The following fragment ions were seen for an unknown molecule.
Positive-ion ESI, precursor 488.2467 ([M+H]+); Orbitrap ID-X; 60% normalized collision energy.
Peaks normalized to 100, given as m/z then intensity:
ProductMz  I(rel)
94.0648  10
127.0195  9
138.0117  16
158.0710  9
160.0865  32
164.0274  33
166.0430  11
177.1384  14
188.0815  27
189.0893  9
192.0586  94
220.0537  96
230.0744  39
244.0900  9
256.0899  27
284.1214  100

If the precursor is [M+H]+, then M = 488.2467 - 1.0073 = 487.2394 Da.
Accurate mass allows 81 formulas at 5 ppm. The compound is C28H33N5OS (-2.4 ppm, 15 rings plus double bonds).
Explaining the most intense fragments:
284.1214 C16H18N3S+, loss of C12H16N2O
230.0744 C12H12N3S+, loss of C16H22N2O
220.0537 C10H10N3OS+, loss of C18H24N2
192.0586 C9H10N3S+, loss of C19H24N2O
164.0274 C7H6N3S+, loss of C21H28N2O
Suggested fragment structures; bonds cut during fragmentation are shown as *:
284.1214 *C1CCCN(c2nccnc2Sc2ccc(C)cc2)C1
220.0537 *Sc1nccnc1N1CCCC(C(*)=O)C1
192.0586 *Sc1nccnc1N1CCCC(*)C1
What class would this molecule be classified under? Piperazines
Annotated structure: 2-{3-[4-(3-METHYLPHENYL)PIPERAZINE-1-CARBONYL]PIPERIDIN-1-YL}-3-[(4-METHYLPHENYL)SULFANYL]PYRAZINE (C28H33N5OS), Cc1ccc(Sc2nccnc2N2CCCC(C(=O)N3CCN(c4cccc(C)c4)CC3)C2)cc1
